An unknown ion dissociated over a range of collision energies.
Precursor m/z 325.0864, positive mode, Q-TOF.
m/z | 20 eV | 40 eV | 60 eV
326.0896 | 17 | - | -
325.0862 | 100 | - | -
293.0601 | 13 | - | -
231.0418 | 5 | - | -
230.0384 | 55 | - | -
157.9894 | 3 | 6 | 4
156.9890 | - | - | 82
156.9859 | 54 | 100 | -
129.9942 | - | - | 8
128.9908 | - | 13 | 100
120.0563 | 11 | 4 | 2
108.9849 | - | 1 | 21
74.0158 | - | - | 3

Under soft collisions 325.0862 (C14H15ClFN4O2+) leads; under hard collisions 128.9908 (C6H3ClF+) leads.
Question: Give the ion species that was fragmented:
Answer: [M+H]+
Question: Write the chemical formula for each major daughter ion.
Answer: 293.0601 C13H11ClFN4O+, 230.0384 C10H10ClFNO2+, 156.9859 C7H3ClFO+, 128.9908 C6H3ClF+
Question: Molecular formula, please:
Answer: C14H14ClFN4O2
Question: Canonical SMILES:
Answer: COC1CC(c2ncn[nH]2)N(C(=O)c2cccc(F)c2Cl)C1
Question: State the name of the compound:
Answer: 5-[(2S,4R)-1-(2-chloro-3-fluorobenzoyl)-4-methoxypyrrolidin-2-yl]-1H-1,2,4-triazole
